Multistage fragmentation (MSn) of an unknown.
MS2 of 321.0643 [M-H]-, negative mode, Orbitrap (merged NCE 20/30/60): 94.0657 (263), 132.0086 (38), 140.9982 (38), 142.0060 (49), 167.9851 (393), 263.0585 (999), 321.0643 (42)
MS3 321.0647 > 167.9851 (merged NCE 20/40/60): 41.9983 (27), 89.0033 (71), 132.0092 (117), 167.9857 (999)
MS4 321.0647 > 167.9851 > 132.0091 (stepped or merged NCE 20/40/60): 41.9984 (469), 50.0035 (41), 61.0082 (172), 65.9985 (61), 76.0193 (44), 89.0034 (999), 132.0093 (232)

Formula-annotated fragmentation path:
C15H14ClN2O4- -(C8H11NO2)-> C7H3ClNO2- -(ClH)-> C7H2NO2-
So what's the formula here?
C15H15ClN2O4
Tentative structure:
Cc1cc(C(=O)Nc2ccc(OCC(=O)O)c(Cl)c2)c(C)[nH]1
